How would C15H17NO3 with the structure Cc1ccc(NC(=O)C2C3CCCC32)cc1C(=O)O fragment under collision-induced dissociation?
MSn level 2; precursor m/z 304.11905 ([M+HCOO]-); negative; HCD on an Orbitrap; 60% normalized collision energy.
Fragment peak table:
41.00288 3 C2HO-
41.99811 14 CNO-
44.99774 3 CHO2-
106.06572 100 C7H8N-
107.04985 5 C7H7O-
124.07624 32 C7H10NO-
214.12300 11 C14H16NO-
